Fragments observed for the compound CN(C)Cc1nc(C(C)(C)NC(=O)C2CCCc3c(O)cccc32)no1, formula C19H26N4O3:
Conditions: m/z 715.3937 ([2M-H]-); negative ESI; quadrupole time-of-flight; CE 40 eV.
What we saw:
357.194	999	C19H25N4O3-
257.130	90
230.119	138	C14H16NO2-
126.067	164	C5H8N3O-
Ion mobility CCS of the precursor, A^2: 268.6
